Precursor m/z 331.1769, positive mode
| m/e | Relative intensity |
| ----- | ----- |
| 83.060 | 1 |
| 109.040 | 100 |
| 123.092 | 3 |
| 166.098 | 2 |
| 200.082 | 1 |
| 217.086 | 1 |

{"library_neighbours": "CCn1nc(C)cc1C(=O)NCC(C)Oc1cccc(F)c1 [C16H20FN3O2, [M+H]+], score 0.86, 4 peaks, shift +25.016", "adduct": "[M+H]+", "candidate_formulas": "C16H30Cl2F2 (+1.1 ppm), C17H22N4O3 (+1.3 ppm), C11H28Cl2N6O (-1.6 ppm), C14H26ClF3N2O (+3.2 ppm), C13H26F3N2O2P (+3.7 ppm); 39 CHNOPSFCl formulas within 10 ppm", "formula": "C17H22N4O3", "fragments": "109.040 C5H5N2O+", "smiles": "N(CC(C)C)C(=O)COc1ccc(NC(=O)c2cnn(C)c2)cc1", "instrument": "Bruker timsTOF Pro 2", "collision_energy": "40 eV", "ccs": "179.9"}
